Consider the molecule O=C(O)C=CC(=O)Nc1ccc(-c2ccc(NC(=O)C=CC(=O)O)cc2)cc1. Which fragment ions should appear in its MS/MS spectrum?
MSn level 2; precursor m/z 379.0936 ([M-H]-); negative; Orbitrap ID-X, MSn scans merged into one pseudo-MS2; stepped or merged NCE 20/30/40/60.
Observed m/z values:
> 41.0030 2 <C2HO->
> 41.9983 6 <CNO->
> 182.0846 8 <C12H10N2->
> 195.0924 3 <C13H11N2->
> 209.0715 11 <C13H9N2O->
> 236.0949 8
> 237.1027 40 <C15H13N2O->
> 249.1024 8 <C16H13N2O->
> 263.0816 4 <C16H11N2O2->
> 291.1127 100 <C18H15N2O2->
> 335.1021 2 <C19H15N2O4->
> 379.0919 11 <C20H15N2O6->
